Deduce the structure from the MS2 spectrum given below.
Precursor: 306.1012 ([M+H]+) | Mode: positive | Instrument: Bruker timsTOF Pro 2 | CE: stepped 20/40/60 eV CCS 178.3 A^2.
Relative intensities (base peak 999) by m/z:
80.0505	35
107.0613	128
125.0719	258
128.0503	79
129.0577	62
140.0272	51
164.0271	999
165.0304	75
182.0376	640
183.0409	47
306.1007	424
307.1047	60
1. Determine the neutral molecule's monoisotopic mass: 305.0931
2. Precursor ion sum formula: C15H17ClN3O2+
3. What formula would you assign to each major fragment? 182.0376 C9H9ClNO+; 164.0271 C9H7ClN+; 128.0503 C9H6N+; 125.0719 C6H9N2O+; 107.0613 C6H7N2+
4. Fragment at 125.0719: C6H9N2O+
5. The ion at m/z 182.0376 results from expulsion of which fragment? C6H8N2O
6. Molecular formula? C15H16ClN3O2
7. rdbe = 9
8. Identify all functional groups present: amide, aniline nitrogen, benzene ring, pyridine, aryl chloride
9. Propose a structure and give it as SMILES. CCNc1ccc(Cl)cc1C(=O)Nc1c[nH]c(=O)c(C)c1
